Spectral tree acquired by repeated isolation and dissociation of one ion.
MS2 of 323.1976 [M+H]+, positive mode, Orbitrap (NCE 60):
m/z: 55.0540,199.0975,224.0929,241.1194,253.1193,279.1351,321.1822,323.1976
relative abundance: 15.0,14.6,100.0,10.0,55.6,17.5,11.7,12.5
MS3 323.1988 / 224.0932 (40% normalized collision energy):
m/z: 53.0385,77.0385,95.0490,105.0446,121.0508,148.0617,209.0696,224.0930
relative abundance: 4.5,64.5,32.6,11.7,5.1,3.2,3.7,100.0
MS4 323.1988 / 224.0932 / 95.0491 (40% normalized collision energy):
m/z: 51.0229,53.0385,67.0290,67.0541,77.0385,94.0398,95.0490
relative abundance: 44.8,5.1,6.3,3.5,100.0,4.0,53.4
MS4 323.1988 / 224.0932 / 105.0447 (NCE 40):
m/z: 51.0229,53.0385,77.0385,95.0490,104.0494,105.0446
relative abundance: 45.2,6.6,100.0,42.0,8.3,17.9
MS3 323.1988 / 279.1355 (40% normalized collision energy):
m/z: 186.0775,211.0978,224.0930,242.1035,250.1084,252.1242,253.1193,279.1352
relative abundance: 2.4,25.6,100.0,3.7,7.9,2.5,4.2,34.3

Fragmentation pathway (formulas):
C18H23N6+, minus C6H13N gives C12H10N5+
C18H23N6+, minus C3H8 gives C15H15N6+
{"formula": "C18H22N6", "smiles": "N(c1ccccc1)c1nc(N2CCC(C)CC2)nc2c1cnn2C"}
